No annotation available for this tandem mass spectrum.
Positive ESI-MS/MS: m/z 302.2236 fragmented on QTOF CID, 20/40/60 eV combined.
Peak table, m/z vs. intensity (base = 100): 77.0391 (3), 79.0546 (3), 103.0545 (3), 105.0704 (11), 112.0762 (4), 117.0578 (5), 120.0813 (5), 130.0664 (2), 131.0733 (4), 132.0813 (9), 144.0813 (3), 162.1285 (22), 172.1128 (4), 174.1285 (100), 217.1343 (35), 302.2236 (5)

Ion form [M+H]+; neutral M computed as 302.2236 - 1.0073 = 301.2163.
Searched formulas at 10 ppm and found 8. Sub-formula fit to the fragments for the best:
C15H28FN3O2 -0.8 ppm, 5%
C18H27N3O +3.0 ppm, 99%
C8H25F2N9O +4.4 ppm, 30%
C11H24FN9 +8.1 ppm, 74%
Of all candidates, C18H27N3O explains the product ions best (+3.0 ppm, RDBE 7).
Annotated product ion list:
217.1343 C13H17N2O+, loss of C5H11N
174.1285 C12H16N+, loss of C6H12N2O
162.1285 C11H16N+, loss of C7H12N2O
132.0813 C9H10N+, loss of C9H18N2O
105.0704 C8H9+, loss of C10H19N3O
Candidate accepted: Cc1ccc(CNC(=O)N(C)C2CCC2)c(N2CCCC2)c1, C18H27N3O.
